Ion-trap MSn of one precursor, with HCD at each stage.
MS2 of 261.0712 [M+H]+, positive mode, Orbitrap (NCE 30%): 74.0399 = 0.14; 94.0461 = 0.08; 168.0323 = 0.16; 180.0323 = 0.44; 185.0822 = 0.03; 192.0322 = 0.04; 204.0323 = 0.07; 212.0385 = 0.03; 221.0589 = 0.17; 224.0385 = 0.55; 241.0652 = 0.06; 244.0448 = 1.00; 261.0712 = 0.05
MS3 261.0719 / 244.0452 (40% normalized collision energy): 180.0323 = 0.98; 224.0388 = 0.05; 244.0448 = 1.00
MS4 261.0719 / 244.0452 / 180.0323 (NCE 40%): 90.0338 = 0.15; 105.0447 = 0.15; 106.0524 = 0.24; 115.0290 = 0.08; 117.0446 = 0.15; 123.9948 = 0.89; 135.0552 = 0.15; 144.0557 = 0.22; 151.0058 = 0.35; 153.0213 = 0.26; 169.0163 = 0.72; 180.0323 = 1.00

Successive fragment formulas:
C10H12ClF2N4+, minus H3N gives C10H9ClF2N3+, minus C2H2F2 gives C8H7ClN3+
Formula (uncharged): C10H11ClF2N4
What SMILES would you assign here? Cc1nc(NCC(F)(F)CN)c(Cl)cc1C#N
